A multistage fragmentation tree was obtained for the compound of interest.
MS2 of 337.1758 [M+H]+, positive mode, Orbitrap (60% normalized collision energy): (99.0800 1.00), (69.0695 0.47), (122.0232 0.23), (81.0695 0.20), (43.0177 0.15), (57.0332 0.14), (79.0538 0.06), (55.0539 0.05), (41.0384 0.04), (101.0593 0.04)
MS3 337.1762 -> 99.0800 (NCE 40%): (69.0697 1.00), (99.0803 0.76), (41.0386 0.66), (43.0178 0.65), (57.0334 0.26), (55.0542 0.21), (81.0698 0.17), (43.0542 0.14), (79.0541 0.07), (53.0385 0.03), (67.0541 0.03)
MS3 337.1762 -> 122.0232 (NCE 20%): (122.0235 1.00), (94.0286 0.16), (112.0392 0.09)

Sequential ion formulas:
C17H25N2O5+ -(C11H14N2O4)-> C6H11O+
C17H25N2O5+ -(C11H21NO3)-> C6H4NO2+
1. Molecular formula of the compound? C17H24N2O5
2. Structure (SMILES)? COC(=O)CCCNC(=O)c1ccc(OCC2CCOCC2)nc1
